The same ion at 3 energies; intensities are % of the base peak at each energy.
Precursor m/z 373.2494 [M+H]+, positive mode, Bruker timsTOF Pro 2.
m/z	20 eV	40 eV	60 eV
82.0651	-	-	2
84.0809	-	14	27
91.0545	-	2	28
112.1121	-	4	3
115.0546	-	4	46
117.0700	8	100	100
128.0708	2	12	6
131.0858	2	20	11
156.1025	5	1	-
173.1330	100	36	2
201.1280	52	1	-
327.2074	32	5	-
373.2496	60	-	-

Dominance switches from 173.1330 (C13H17+) to 117.0700 (C9H9+) across the collision energy range.
1. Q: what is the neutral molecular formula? C22H32N2O3
2. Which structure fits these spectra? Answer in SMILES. CCOC(=O)N1CCC(NC(=O)C2(c3ccc(C(C)(C)C)cc3)CC2)CC1
